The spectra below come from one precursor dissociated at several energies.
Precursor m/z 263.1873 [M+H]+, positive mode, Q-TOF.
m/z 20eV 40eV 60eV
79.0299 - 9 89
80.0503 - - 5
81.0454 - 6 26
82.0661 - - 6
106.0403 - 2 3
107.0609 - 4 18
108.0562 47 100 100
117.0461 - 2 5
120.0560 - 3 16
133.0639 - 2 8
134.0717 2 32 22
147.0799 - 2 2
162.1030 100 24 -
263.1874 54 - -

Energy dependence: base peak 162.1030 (C9H12N3+) at low CE -> 108.0562 (C5H6N3+) at high CE.
1. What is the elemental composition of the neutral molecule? C14H22N4O
2. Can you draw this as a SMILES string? CC1CN(C2CCN(c3cnccn3)CC2)CCO1
